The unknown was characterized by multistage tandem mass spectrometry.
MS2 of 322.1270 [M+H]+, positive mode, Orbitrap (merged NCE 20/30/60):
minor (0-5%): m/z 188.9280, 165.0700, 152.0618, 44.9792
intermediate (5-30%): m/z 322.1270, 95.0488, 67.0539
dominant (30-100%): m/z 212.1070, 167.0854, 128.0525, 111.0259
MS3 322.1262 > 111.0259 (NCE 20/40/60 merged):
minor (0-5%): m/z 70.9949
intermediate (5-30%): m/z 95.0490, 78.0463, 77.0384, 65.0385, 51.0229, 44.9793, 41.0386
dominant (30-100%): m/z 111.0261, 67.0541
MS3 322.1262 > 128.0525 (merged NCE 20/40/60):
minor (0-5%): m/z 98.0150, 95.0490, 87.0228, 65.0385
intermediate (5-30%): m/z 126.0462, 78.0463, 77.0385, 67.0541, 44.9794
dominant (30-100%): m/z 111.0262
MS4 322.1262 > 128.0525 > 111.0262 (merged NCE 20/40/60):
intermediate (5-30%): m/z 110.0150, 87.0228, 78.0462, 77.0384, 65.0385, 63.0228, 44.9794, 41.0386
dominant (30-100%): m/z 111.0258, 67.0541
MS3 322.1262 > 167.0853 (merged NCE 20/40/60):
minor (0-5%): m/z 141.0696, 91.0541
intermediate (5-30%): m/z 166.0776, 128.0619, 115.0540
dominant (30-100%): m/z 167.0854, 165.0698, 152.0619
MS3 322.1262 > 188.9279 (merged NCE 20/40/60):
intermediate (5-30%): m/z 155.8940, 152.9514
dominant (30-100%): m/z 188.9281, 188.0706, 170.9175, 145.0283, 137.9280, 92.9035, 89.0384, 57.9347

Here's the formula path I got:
C20H20NOS+ -(C14H13NO)-> C6H7S+
C20H20NOS+ -(C14H10O)-> C6H10NS+ -(H3N)-> C6H7S+
C20H20NOS+ -(C7H9NOS)-> C13H11+
Q: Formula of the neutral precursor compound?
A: C20H19NOS
Q: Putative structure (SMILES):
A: O=C(Cc1ccc(-c2ccccc2)cc1)NCCc1cccs1
